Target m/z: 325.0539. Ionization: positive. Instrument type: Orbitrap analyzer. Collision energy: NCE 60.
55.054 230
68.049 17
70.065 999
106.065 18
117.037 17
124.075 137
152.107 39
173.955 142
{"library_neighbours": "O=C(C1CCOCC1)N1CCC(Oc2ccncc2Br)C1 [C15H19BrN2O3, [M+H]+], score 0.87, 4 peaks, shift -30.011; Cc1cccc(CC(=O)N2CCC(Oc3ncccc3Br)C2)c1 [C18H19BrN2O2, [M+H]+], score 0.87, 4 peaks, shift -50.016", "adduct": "[M+H]+", "formula": "C14H17BrN2O2", "precursor_ion": "C14H18BrN2O2+", "diagnostic_ions": "70.065 = pyrrolinium (proline/pyrrolidine immonium)", "smiles": "O=C(C1CCC1)N1CCC(Oc2ccc(Br)cn2)C1"}
